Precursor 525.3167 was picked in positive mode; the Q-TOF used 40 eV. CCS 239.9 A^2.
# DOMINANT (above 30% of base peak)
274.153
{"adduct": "[2M+Na]+", "formula": "C13H21N3O2", "fragments": "274.153 C13H21N3NaO2+", "rdbe": "5"}
